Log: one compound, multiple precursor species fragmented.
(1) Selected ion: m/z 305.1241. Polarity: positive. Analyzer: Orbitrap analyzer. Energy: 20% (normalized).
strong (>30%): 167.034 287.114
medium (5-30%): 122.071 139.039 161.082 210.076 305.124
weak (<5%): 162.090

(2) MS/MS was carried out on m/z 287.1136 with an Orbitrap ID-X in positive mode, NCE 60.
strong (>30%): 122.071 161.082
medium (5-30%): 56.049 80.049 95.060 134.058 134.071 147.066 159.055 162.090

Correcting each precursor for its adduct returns 304.1168 from 305.1241 as [M+H]+; 304.1169 from 287.1136 as [M+H-H2O]+.
- what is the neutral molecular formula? C14H16N4O4
- Interpreted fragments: from the [M+H-H2O]+ precursor, 162.090 C8H10N4+; 161.082 C8H9N4+; 147.066 C7H7N4+; 122.071 C6H8N3+; 56.049 C3H6N+
- Please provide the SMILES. Cc1cc(=O)c(OCC(=O)NCCNc2ncccn2)co1
